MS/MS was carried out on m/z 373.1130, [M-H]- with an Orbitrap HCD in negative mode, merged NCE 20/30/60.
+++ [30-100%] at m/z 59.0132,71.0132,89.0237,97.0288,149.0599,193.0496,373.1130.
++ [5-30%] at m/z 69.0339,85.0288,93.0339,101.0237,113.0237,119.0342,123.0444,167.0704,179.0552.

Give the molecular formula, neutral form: C16H22O10
What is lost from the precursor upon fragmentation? C6H12O6 (a hexose) to 193.0496
Q: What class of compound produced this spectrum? Organic oxygen compounds > Organooxygen compounds
Structural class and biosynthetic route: Terpenoids / Monoterpenoids / Secoiridoid monoterpenoids
What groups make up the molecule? lactone, alcohol, glycoside
Elucidated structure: C1(O)C(CO)OC(OC2OC=C3C(=O)OC(O)CC3C2C=C)C(O)C1O
Identify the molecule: Secologanic acid
Most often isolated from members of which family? Rubiaceae
